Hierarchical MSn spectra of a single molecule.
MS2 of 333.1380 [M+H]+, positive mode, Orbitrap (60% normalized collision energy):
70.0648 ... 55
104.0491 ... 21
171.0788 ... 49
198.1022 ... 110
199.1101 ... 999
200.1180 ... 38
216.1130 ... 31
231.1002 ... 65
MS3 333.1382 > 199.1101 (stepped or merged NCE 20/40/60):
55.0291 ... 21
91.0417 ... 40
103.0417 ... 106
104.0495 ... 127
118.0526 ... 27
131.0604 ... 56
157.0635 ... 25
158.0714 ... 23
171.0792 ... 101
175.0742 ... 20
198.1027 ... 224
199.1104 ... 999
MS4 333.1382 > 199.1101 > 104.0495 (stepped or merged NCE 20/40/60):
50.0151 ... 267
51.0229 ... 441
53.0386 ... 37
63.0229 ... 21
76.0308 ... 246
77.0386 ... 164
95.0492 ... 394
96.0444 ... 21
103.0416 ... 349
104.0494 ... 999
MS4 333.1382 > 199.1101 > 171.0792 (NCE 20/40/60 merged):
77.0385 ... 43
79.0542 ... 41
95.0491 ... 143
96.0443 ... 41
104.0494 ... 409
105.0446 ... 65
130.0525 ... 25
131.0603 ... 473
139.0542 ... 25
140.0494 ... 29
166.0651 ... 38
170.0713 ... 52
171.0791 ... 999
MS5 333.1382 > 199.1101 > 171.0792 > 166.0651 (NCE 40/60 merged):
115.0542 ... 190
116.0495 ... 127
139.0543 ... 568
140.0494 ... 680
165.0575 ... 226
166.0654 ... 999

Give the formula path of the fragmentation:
C16H21N4O2S+ -(C4H8NO2S)-> C12H13N3+ -(C2H4)-> C10H9N3+
Elemental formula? C16H20N4O2S. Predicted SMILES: C1CCCn2c1nnc2-c1cccc(S(=O)(=O)N2CCCC2)c1.
